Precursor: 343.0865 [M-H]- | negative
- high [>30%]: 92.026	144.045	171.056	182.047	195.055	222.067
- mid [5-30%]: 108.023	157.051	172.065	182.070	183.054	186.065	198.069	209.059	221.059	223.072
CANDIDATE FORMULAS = C16H16N4O3S (-1.6 ppm), C10H21ClN4O5S (+4.8 ppm), C16H13FN4O4 (+4.9 ppm), C13H23ClFO5P (-5.2 ppm); 93 CHNOPSFCl formulas within 10 ppm
FORMULA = C16H16N4O3S
FRAGMENTS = 157.051 C8H5N4-
SMILES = CCOc1ccc(S(=O)(=O)Nc2cccnc2-n2cccn2)cc1
INSTRUMENT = Bruker timsTOF Pro 2
COLLISION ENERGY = 60 eV
CCS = 181.0
